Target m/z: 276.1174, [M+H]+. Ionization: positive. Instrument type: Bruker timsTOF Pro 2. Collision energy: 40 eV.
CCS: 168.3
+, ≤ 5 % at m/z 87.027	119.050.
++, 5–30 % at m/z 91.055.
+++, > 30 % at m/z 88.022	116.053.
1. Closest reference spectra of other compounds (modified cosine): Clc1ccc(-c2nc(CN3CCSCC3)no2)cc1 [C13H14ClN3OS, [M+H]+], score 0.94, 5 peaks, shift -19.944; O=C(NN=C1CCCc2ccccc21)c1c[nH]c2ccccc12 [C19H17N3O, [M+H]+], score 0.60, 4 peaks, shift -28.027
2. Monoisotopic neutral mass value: 275.1092
3. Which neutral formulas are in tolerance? C8H16F3N3O4 (+3.0 ppm), C14H17N3OS (+3.2 ppm), C8H17ClF3N5 (-8.5 ppm), C16H18ClNO (+8.8 ppm); 25 CHNOPSFCl formulas within 10 ppm
4. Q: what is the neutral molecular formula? C14H17N3OS
5. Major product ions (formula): 116.053 C5H10NS+, 91.055 C7H7+, 88.022 C3H6NS+
6. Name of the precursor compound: 4-{[5-(3-methylphenyl)-1,2,4-oxadiazol-3-yl]methyl}thiomorpholine
7. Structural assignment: Cc1cccc(-c2nc(CN3CCSCC3)no2)c1
